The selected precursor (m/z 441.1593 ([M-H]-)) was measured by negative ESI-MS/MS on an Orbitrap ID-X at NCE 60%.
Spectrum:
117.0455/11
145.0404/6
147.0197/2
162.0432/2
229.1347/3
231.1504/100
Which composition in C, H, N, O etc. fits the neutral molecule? C22H26N4O4S
In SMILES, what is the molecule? Cc1cccc(CNC(=O)C2CCN(S(=O)(=O)c3ccc(-c4cc(C)[nH]n4)o3)CC2)c1
Compound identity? 1-{[5-(3-METHYL-1H-PYRAZOL-5-YL)FURAN-2-YL]SULFONYL}-N-[(3-METHYLPHENYL)METHYL]PIPERIDINE-4-CARBOXAMIDE
